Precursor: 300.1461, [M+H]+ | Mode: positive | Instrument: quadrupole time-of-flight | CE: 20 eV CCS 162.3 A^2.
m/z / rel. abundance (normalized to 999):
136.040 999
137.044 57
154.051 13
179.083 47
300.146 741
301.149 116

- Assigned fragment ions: 179.083 C9H11N2O2+; 136.040 C7H6NO2+
- Proposed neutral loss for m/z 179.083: C6H7N3
- Neutral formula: C15H17N5O2
- Which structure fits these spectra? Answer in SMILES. c1ccnc(N2CCN(C(=O)c3cccn(C)c3=O)CC2)n1
- Name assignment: 1-methyl-3-[4-(pyrimidin-2-yl)piperazine-1-carbonyl]-1,2-dihydropyridin-2-one
